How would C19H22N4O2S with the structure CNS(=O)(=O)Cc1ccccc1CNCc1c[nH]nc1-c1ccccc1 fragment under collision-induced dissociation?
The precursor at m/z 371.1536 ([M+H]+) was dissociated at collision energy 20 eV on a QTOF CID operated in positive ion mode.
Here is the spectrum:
120.081 6
134.097 4
157.076 71
184.043 10
215.086 100
371.155 9
Ion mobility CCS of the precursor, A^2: 185.4
